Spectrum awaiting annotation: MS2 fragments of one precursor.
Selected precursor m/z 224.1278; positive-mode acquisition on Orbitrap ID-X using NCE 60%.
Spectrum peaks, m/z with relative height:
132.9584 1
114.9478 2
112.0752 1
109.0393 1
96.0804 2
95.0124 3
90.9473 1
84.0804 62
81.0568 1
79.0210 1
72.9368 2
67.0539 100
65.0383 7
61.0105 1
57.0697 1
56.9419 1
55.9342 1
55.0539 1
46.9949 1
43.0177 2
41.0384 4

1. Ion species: [M+H]+
2. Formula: C12H17NO3
3. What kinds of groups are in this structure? carboxylic acid, amide
4. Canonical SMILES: O=C(NC1(C(=O)O)CCCC1)C1CC=CC1
